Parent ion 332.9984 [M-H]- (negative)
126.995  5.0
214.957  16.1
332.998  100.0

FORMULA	C16H11ClO4S
SMILES	O=C(CS(=O)(=O)c1ccc(Cl)cc1)c1cc2ccccc2o1
INSTRUMENT	Orbitrap ID-X
COLLISION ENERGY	NCE 20%
